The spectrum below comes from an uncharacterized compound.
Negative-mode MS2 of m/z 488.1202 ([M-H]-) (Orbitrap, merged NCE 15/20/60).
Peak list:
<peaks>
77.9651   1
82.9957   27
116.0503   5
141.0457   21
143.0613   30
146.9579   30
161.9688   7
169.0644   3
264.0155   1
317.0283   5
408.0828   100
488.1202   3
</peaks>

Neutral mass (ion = [M-H]-): 488.1202 + 1.0073 = 489.1275 Da.
Filtering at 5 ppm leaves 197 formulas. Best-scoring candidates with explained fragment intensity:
C19H28ClN5O4S2 +0.7 ppm, 98%
C18H26ClFN7O2PS -0.8 ppm, 100%
C25H23N5O2S2 -3.8 ppm, 100%
Rather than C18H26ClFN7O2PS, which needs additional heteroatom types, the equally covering C25H23N5O2S2 is selected (-3.8 ppm, RDBE 17).
Annotated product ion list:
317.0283 C14H11N3O2S2-, loss of C11H11N2
169.0644 C10H7N3-, loss of C15H15N2O2S2
161.9688 C4H4NO2S2-, loss of C21H18N4
146.9579 C4H3O2S2-, loss of C21H19N5
143.0613 C9H7N2-, loss of C16H15N3O2S2
141.0457 C9H5N2-, loss of C16H17N3O2S2
116.0503 C8H6N-, loss of C17H16N4O2S2
82.9957 C4H3S-, loss of C21H19N5O2S
Matched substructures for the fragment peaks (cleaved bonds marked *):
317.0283 *C1CN(*)c2ccc(C#N)cc2CN1S(=O)(=O)c1cccs1
161.9688 *N(*)S(=O)(=O)c1cccs1
146.9579 *S(=O)(=O)c1cccs1
116.0503 *Cc1cc(C#N)ccc1*
Spectrum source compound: N#Cc1ccc2c(c1)CN(S(=O)(=O)c1cccs1)C(Cc1ccccc1)CN2Cc1cnc[nH]1, C25H23N5O2S2.
